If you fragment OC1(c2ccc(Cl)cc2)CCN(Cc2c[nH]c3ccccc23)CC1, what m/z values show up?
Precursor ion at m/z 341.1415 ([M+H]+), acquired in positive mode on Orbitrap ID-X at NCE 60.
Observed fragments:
mz,intensity,formula
42.0338,13,C2H4N+
56.0494,16,C3H6N+
125.0152,3,C7H6Cl+
130.0652,100,C9H8N+
194.0736,2,C11H13ClN+
